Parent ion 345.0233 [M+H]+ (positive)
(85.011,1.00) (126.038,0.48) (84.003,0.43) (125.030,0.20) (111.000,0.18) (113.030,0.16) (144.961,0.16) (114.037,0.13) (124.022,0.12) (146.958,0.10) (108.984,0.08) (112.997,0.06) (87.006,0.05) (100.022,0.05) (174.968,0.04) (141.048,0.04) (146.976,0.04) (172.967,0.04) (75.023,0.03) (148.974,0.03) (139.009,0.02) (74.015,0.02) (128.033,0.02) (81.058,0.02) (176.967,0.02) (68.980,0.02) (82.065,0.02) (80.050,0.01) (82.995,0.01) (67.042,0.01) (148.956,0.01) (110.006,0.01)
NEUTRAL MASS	344.0153
CANDIDATE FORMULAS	C14H14Cl2N2O2S (+2.1 ppm), C10H12ClF6O2P (-2.2 ppm), C19H11Cl2FO (-3.1 ppm), C15H8F4O3S (+8.7 ppm); 143 CHNOPSFCl formulas within 10 ppm
FORMULA	C14H14Cl2N2O2S
FRAGMENTS	144.961 C6H3Cl2+, 126.038 C6H8NS+, 125.030 C6H7NS+, 124.022 C6H6NS+, 114.037 C5H8NS+, 113.030 C5H7NS+, 111.000 C6H4Cl+, 108.984 C6H2Cl+
RDBE	8
SMILES	Cc1nc(CCNC(=O)COc2cc(Cl)ccc2Cl)cs1
INSTRUMENT	Bruker timsTOF Pro 2
COLLISION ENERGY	60 eV
CCS	179.0
